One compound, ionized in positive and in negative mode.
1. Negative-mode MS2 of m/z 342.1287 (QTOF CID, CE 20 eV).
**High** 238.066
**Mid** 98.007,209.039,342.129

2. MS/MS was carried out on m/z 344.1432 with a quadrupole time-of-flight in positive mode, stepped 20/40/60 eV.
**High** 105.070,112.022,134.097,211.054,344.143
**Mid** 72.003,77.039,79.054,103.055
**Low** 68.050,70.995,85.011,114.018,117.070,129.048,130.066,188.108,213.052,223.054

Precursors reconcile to 343.1360 from 342.1287 as [M-H]-, 343.1359 from 344.1432 as [M+H]+.
- Identify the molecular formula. C18H21N3O2S
- Assign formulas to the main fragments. from the [M-H]- precursor, 238.066 C10H12N3O2S-, 209.039 C9H9N2O2S-, 98.007 C4H4NS-
- Tentative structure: Cc1csc(CNC(=O)C2CC(=O)N(CCc3ccccc3)C2)n1
